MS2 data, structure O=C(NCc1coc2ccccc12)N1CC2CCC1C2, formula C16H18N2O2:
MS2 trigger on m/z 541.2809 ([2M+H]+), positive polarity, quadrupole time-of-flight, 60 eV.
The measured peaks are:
124.076 <100> 131.049 <22> 81.070 <14> 153.103 <7> 79.054 <4> 80.049 <3>
Ion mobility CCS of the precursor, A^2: 230.0
